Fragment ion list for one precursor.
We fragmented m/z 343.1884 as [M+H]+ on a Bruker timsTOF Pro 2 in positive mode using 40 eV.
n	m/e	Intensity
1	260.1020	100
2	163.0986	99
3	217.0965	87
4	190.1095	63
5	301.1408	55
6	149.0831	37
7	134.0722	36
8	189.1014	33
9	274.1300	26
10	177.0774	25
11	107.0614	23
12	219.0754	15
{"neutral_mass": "342.1804", "precursor_ion": "C17H23N6O2+", "fragments": "301.1408 C14H17N6O2+, 260.1020 C11H12N6O2+, 163.0986 C8H11N4+", "neutral_losses": "C3H6 (propene) to 301.1408", "formula": "C17H22N6O2", "rdbe": "10", "groups": "imidazole, pyrazole, pyrimidine", "smiles": "C=CCn1c(=O)c2c(nc(-n3nc(C)cc3C)n2C(C)C)n(C)c1=O"}
